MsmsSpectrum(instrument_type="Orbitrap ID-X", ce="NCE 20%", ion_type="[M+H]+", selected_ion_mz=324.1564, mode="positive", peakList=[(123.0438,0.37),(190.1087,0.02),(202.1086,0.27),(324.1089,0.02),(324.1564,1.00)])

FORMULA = C16H17N7O
FRAGMENTS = 202.1086 C10H12N5+
GROUPS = amide, pyridine, pyrrolidine
SMILES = c1cnccc1C(=O)NCc1nnc2ccc(N3CCCC3)nn12
